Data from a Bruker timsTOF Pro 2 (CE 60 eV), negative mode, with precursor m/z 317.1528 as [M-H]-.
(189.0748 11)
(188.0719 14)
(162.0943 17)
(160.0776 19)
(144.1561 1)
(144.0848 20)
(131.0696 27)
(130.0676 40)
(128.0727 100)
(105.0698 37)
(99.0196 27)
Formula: C17H22N2O4
Fragments: 144.0848 C10H10N-; 130.0676 C9H8N-; 128.0727 C6H10NO2-; 105.0698 C8H9-; 99.0196 C3H3N2O2-
Smiles: Cc1cc(C)cc(C(=O)NCC(=O)N2CC(C)C(C(=O)O)C2)c1
